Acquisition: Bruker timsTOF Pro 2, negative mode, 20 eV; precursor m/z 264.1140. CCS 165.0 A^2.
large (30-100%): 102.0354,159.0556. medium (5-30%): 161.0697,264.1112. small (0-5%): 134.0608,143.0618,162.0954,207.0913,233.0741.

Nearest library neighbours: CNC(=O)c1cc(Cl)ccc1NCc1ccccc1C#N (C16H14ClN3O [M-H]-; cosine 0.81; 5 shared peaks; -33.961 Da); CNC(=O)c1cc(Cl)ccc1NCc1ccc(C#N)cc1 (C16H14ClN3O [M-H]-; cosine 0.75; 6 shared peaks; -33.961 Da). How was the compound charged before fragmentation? [M-H]-. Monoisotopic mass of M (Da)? 265.1215. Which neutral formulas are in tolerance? C16H15N3O (-0.9 ppm), C9H12FN9 (+4.9 ppm), C13H16FN3O2 (-5.2 ppm), C9H20N3O4P (+8.0 ppm), C10H17F2N3O3 (-9.5 ppm); 13 CHNOPSFCl formulas within 10 ppm. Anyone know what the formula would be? C16H15N3O. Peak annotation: 207.0913 C14H11N2-, 161.0697 C9H9N2O-, 102.0354 C7H4N-. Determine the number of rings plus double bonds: 11. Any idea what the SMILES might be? C(=O)(NC)c1ccccc1NCc1ccccc1C#N.
